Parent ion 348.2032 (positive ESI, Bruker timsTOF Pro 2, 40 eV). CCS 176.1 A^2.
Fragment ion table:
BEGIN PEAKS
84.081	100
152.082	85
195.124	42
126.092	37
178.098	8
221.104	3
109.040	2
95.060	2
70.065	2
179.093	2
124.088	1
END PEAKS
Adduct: [M+H]+
Formula: C17H25N5O3
Smiles: COc1ccnc(N2CCN(C(=O)C(C)(NC(C)=O)C3CC3)CC2)n1
Name: N-{2-cyclopropyl-1-[4-(4-methoxypyrimidin-2-yl)piperazin-1-yl]-1-oxopropan-2-yl}acetamide
